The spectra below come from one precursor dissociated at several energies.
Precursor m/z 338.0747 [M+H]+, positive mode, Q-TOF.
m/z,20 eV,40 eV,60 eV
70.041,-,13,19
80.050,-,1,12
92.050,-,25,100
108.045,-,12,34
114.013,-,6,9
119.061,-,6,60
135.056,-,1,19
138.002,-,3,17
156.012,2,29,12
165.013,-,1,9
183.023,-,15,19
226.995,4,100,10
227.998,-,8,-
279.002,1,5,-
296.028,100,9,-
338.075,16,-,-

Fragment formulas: 296.028 C10H10N5O2S2+; 226.995 C8H7N2O2S2+; 183.023 C7H7N2O2S+; 156.012 C6H6NO2S+; 138.002 C6H4NOS+; 119.061 C7H7N2+; 70.041 C2H4N3+. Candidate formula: C13H15N5O2S2. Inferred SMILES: CC(C)n1cnnc1SCC1=Nc2ccccc2S(=O)(=O)N1. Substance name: 3-({[4-(propan-2-yl)-4H-1,2,4-triazol-3-yl]sulfanyl}methyl)-2H-1lambda6,2,4-benzothiadiazine-1,1-dione.
